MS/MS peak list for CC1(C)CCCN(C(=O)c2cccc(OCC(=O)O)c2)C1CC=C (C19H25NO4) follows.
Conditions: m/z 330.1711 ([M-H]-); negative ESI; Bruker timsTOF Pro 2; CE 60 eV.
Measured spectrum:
92.0268 13
148.0404 28
161.0478 4
162.0560 5
214.0882 6
216.1031 32
230.1186 100
272.1649 8
